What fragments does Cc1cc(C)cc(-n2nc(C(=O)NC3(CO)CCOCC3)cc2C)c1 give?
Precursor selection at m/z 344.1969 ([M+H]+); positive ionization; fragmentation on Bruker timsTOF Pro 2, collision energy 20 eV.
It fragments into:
230.129,999
213.103,997
344.198,227
231.125,180
326.187,50
212.119,21
